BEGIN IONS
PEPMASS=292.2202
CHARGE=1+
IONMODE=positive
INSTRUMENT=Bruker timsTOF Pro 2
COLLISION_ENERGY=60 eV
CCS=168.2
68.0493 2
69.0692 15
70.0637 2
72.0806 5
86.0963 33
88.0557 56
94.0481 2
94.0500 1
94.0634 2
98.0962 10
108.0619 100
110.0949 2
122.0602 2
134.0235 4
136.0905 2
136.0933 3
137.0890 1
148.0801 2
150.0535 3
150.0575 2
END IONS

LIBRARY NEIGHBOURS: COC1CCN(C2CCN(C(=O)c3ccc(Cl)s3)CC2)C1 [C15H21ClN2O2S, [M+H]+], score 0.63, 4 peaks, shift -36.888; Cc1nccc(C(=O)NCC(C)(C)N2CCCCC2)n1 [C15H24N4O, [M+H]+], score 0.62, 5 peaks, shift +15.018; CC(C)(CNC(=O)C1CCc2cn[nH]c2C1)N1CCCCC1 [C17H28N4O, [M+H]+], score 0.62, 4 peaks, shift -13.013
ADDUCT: [M+H]+
CANDIDATE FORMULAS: C16H31ClFN (+0.1 ppm), C9H25N9O2 (-0.7 ppm), C14H27F2N3O (+2.4 ppm), C14H30FN3S (-5.2 ppm), C13H29N3O4 (-9.9 ppm); 6 CHNOPSFCl formulas within 10 ppm
FORMULA: C14H27F2N3O
GROUPS: amide, primary amine, tertiary amine, piperazine
SMILES: CCC(C)C(N)C(=O)N1CCN(CC(F)F)C(CC)C1
